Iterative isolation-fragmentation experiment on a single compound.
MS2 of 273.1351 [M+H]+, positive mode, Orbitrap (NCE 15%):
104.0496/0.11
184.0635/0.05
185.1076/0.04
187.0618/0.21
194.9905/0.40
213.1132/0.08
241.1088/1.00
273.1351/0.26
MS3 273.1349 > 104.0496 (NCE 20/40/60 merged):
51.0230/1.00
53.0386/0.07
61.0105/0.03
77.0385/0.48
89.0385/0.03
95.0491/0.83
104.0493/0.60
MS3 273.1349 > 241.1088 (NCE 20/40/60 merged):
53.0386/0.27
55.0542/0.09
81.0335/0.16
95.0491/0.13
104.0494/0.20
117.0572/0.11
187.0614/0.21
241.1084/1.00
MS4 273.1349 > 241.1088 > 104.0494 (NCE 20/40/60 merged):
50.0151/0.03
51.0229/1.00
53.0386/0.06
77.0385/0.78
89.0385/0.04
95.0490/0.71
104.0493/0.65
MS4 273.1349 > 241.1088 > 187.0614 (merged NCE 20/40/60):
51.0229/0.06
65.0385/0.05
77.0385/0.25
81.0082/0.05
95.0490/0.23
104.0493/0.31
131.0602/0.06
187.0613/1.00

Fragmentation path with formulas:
C14H17N4O2+ -(CH4O)-> C13H13N4O+ -(C4H6)-> C9H7N4O+
Formula	C14H16N4O2
Smiles	c1c(NC(=O)C(OC)C2CC2)nnn1-c1ccccc1
